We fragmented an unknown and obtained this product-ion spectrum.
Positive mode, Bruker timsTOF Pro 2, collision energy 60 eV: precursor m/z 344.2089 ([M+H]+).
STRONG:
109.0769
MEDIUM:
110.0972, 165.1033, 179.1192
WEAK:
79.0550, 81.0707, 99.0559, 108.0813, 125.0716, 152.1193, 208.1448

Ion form [M+H]+; neutral M computed as 344.2089 - 1.0073 = 343.2016.
A 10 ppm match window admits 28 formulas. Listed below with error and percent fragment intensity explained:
C18H25N5O2 +2.3 ppm, 100%
C13H26ClN9 +4.8 ppm, 100%
C13H23F2N9 -8.2 ppm, 100%
C16H24F3N5 +9.4 ppm, 100%
On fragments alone C18H25N5O2 and C13H26ClN9 are a draw. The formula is C18H25N5O2 (+2.3 ppm, RDBE 9).
The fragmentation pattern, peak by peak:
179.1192 C10H15N2O+, loss of C8H11N3O
165.1033 C9H13N2O+, loss of C9H13N3O
152.1193 C8H14N3+, loss of C10H12N2O2
110.0972 C7H12N+, loss of C11H14N4O2
109.0769 C6H9N2+, loss of C12H17N3O2
81.0707 C6H9+, loss of C12H17N5O2
79.0550 C6H7+, loss of C12H19N5O2
Fragment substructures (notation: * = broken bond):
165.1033 *C1CCCC1(*)c1nnc(CC)o1
110.0972 *N1CC2CCCC2(*)C1
109.0769 *Cc1c(C)n[nH]c1C
All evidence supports C18H25N5O2 with the connectivity CCc1nnc(C23CCCC2CN(C(=O)Cc2c(C)n[nH]c2C)C3)o1.
